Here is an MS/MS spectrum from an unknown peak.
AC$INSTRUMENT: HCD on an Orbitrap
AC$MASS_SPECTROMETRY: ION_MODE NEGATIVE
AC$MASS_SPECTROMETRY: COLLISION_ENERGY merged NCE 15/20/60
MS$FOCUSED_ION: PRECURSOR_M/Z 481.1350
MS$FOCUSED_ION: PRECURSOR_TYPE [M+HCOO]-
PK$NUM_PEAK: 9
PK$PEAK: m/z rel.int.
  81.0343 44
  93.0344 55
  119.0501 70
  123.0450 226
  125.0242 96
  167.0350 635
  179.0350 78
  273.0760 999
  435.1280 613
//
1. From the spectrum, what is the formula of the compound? C21H24O10
2. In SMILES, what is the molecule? O=C(CCc1ccc(O)cc1)c1c(O)cc(O)cc1OC1OC(CO)C(O)C(O)C1O
3. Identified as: Phlorizin
4. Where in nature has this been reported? Malus pumila, Malus domestica, Punica granatum, among others
